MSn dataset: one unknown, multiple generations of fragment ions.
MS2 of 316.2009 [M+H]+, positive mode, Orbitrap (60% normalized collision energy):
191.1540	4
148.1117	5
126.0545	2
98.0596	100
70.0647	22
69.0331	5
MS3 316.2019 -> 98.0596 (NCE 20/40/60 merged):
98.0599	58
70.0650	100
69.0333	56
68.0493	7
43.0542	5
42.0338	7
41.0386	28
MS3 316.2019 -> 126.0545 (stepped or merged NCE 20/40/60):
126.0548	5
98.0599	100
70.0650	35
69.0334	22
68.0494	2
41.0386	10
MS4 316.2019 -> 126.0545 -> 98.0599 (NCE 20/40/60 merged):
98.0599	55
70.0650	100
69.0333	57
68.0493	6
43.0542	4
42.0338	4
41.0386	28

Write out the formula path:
C18H26N3O2+ -(C13H18N2O)-> C5H8NO+
C18H26N3O2+ -(C12H18N2)-> C6H8NO2+ -(CO)-> C5H8NO+
Q: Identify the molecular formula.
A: C18H25N3O2
Q: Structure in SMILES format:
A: Cc1cccc(C)c1N1CCN(C(=O)CN2CCCC2=O)CC1
